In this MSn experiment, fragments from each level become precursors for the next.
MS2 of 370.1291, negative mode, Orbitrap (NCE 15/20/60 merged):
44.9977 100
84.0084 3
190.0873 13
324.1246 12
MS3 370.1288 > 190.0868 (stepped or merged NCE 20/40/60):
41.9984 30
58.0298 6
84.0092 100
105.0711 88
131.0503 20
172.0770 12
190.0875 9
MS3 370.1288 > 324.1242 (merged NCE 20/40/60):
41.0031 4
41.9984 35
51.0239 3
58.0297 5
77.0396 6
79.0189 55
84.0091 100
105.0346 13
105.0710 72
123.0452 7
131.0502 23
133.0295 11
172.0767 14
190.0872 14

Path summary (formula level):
C20H20NO6- -(C9H8O4)-> C11H12NO2-
C20H20NO6- -(CH2O2)-> C19H18NO4-
1. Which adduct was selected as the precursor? [M+HCOO]-
2. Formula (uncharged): C19H19NO4
3. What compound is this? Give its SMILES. Cc1cccc(CC(=O)NCC(O)c2ccc(-c3ccco3)o2)c1
